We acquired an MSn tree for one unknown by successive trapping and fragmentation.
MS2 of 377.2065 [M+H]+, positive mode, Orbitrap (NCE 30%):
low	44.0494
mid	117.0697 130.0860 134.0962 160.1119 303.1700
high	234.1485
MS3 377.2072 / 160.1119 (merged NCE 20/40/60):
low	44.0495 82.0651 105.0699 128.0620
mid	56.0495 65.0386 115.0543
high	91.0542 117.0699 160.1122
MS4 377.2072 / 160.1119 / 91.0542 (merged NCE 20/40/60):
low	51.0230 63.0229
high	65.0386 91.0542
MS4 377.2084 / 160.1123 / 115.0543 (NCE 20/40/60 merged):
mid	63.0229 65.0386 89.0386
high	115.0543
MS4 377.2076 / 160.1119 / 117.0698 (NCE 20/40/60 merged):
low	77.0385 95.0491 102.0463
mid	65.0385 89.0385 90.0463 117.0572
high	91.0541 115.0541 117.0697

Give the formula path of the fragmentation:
C20H29N2O5+, minus C9H15NO5 gives C11H14N+, minus C4H7N gives C7H7+
C20H29N2O5+, minus C9H15NO5 gives C11H14N+, minus C2H7N gives C9H7+
C20H29N2O5+, minus C9H15NO5 gives C11H14N+, minus C2H5N gives C9H9+
Molecular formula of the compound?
C20H28N2O5
What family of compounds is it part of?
Amino acids, peptides, and analogues
Any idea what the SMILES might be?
CCOC(=O)C(CCc1ccccc1)NC(C)C(=O)N1CCCC1C(=O)O
Name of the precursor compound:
enalapril
